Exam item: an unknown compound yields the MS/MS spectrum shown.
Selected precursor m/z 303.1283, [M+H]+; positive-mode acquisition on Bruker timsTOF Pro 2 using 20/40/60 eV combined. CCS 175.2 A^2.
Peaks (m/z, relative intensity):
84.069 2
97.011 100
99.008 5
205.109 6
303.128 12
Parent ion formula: C15H19N4OS+. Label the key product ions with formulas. 205.109 C10H13N4O+, 97.011 C5H5S+. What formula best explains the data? C15H18N4OS. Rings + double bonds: 9. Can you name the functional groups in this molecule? amide; tertiary amine; piperazine; thiophene. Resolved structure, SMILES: N1(C(=O)c2cnc(C)cn2)CCN(Cc2ccsc2)CC1.
